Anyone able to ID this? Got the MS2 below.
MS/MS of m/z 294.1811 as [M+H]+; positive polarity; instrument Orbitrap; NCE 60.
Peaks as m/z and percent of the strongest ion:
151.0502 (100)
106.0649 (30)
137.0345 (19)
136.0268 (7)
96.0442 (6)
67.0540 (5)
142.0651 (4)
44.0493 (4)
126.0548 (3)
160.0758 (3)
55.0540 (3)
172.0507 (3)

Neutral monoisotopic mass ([M+H]+): 294.1811 - 1.0073 = 293.1738 Da
7 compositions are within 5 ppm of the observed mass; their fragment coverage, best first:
C15H23N3O3 -0.4 ppm, 96%
C9H24N7O2P +3.1 ppm, 19%
C8H20FN9O2 +4.9 ppm, 19%
C15H23N3O3 accounts for the largest share of fragment intensity and is selected (-0.4 ppm, RDBE 6).
Annotated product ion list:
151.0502 C7H7N2O2+, loss of C8H17NO
137.0345 C6H5N2O2+, loss of C9H19NO
136.0268 C6H4N2O2+, loss of C9H20NO
106.0649 C7H8N+, loss of C8H16N2O3
96.0442 C5H6NO+, loss of C10H18N2O2
67.0540 C5H7+, loss of C10H17N3O3
44.0493 C2H6N+, loss of C13H18N2O3
Bond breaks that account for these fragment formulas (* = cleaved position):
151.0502 *C(=O)Nc1ccnc(OC)c1
137.0345 *Oc1cc(NC(*)=O)ccn1
136.0268 *Oc1cc(NC(*)=O)ccn1
96.0442 *Oc1cc(*)ccn1
The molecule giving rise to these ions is COc1cc(NC(=O)N2CCC(O)CC(C)(C)C2)ccn1 (C15H23N3O3).
